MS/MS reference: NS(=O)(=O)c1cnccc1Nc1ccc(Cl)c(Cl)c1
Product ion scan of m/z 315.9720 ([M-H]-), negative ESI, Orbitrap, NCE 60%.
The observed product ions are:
large: 92.037 [C5H4N2-], 108.032, 158.964 [C6H3Cl2N-] | medium: 77.965 [NO2S-], 91.030 [C5H3N2-], 234.982 [C11H5Cl2N2-], 236.998 [C11H7Cl2N2-], 248.985
